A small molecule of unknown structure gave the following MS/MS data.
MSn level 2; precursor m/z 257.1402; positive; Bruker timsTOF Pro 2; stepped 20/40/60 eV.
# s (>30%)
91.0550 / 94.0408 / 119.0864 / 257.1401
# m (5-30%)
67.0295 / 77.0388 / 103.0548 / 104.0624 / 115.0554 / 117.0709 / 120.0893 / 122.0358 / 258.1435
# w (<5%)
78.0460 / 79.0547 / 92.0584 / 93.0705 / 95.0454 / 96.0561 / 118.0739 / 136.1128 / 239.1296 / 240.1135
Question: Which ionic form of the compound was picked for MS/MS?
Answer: [M+H]+
Question: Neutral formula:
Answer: C14H16N4O
Question: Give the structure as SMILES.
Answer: Cc1ccc(CCNC(=O)c2nccnc2N)cc1
Question: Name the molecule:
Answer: 3-amino-N-[2-(4-methylphenyl)ethyl]pyrazine-2-carboxamide
